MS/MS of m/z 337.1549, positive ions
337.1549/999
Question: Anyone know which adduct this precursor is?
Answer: [M+H]+
Question: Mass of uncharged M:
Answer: 336.1474
Question: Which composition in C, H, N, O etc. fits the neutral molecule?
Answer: C20H20N2O3
Question: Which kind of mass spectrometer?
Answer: Orbitrap ID-X
Question: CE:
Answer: 20% (normalized)
